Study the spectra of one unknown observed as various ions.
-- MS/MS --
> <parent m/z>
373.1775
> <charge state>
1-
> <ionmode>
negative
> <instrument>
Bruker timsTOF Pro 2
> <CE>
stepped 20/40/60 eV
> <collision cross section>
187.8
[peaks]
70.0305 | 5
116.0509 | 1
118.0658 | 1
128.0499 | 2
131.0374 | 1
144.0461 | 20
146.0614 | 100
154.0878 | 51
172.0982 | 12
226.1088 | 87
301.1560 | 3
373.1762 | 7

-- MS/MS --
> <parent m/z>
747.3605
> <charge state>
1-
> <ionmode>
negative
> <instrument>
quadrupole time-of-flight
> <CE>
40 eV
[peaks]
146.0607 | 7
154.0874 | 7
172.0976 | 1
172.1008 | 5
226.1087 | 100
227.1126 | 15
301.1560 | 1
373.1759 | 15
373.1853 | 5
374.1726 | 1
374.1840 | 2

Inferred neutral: 374.1848 from 373.1775 as [M-H]-, 374.1839 from 747.3605 as [2M-H]-
formula: C20H26N2O5
fragments: from the [M-H]- precursor, 226.1088 C11H16NO4-, 172.0982 C8H14NO3-, 154.0878 C8H12NO2-, 146.0614 C9H8NO-, 144.0461 C9H6NO-
smiles: O=C(O)CCN(CC1CCCO1)C(=O)CCN1C(=O)CCc2ccccc21
